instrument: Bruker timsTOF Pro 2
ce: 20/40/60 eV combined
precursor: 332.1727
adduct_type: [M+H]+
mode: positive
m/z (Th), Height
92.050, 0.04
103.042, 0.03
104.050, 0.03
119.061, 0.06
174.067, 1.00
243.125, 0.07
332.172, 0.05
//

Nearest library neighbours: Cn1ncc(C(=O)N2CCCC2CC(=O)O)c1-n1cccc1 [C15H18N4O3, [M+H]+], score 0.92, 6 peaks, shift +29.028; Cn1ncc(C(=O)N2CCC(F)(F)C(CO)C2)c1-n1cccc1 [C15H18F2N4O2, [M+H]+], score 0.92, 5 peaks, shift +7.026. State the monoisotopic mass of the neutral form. 331.1644. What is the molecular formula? C16H21N5O3. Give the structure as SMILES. CN(C)C(=O)OC1CCN(C(=O)c2cnn(C)c2-n2cccc2)C1. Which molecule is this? 1-[1-methyl-5-(1H-pyrrol-1-yl)-1H-pyrazole-4-carbonyl]pyrrolidin-3-yl N,N-dimethylcarbamate.
